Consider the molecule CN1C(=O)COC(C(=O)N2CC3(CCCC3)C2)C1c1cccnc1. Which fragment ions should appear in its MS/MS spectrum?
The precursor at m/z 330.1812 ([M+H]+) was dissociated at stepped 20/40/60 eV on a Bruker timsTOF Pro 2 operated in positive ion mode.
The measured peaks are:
Major [>30%]:
330.183
Moderate [5-30%]:
121.077; 161.072
Minor [<5%]:
95.086; 133.077; 140.035; 191.082; 219.077
CCS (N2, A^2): 188.2
